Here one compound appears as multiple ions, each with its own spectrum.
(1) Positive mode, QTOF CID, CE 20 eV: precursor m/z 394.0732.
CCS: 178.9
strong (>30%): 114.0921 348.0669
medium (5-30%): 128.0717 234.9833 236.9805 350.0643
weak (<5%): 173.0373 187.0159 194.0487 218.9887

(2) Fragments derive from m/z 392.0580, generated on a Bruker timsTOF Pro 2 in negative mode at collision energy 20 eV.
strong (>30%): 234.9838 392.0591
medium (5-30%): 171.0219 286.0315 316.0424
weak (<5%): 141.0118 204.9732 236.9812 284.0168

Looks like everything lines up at 393.0659 from 394.0732 as [M+H]+; 393.0653 from 392.0580 as [M-H]- neutral.
{"formula": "C15H20ClNO7S", "fragments": "from the [M-H]- precursor, 316.0424 C13H15ClNO4S-; 286.0315 C12H13ClNO3S-; 234.9838 C8H8ClO4S-; 171.0219 C8H8ClO2-", "smiles": "COCC1(C(=O)O)CCCN1S(=O)(=O)c1cc(Cl)c(OC)cc1OC", "name": "1-(5-chloro-2,4-dimethoxybenzenesulfonyl)-2-(methoxymethyl)pyrrolidine-2-carboxylic acid"}
